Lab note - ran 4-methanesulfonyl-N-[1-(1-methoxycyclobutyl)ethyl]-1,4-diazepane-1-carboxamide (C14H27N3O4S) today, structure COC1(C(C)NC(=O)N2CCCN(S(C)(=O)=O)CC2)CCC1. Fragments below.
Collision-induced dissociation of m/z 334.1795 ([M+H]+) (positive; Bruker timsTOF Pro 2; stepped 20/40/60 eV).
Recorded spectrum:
**tall (30-100%)** 179.0859, 302.1547 [C13H24N3O3S+]
**medium (5-30%)** 101.1081 [C5H13N2+], 126.0795 [C6H10N2O+], 127.0870 [C6H11N2O+], 177.0337, 205.0649 [C7H13N2O3S+], 334.1809 [C14H28N3O4S+]
